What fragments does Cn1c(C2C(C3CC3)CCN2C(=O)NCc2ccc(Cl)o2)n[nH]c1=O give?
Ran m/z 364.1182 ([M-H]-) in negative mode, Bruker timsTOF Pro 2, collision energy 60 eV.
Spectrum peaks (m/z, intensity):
<peaks>
<peak mz="98.0363" intensity="999" assignment="C3H4N3O-"/>
<peak mz="139.0600" intensity="22"/>
<peak mz="139.0641" intensity="76"/>
<peak mz="178.1015" intensity="30"/>
<peak mz="207.1256" intensity="66" assignment="C10H15N4O-"/>
</peaks>
Collision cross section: 187.7
